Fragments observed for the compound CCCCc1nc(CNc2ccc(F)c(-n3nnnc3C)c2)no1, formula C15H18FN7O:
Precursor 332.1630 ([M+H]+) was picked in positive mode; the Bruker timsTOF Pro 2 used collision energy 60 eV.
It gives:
{"peaks": [[83.0298, 13], [90.0343, 11, "C6H4N+"], [108.0249, 18, "C6H3FN+"], [110.0404, 25, "C6H5FN+"], [122.0403, 12, "C7H5FN+"], [131.0607, 13], [149.0514, 57], [150.0591, 100]]}
Ion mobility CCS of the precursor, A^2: 182.9
